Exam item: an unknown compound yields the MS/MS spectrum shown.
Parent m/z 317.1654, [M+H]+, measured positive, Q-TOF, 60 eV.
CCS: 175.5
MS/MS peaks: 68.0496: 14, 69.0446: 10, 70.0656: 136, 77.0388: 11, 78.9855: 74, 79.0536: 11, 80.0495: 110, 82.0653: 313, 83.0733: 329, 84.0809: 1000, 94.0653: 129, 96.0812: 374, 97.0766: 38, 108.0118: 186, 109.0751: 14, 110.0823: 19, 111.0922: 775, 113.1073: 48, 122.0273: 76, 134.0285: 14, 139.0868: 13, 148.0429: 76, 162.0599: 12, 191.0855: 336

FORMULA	C13H24N4O3S
SMILES	CC(C)(C)c1nc(CN2CCCC(NS(C)(=O)=O)C2)no1
